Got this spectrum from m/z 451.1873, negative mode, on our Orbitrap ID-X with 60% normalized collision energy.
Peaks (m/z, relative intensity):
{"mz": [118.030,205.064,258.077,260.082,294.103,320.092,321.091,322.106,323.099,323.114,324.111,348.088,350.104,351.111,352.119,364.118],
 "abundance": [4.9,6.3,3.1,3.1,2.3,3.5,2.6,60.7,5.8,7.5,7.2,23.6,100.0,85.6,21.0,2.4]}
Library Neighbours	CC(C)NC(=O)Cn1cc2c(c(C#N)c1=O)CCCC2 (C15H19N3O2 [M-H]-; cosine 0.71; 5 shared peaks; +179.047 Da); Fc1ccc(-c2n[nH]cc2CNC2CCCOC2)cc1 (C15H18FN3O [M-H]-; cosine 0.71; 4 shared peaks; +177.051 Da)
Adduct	[M-H]-
Formula	C26H24N6O2
Class	Organoheterocyclic compounds > Diazanaphthalenes > Benzodiazines
Groups	amide; aniline nitrogen; benzene ring; pyrazole; pyrimidine
Smiles	CC(C)NC(=O)COc1cccc(-c2nc(Nc3ccc4[nH]ncc4c3)c3ccccc3n2)c1
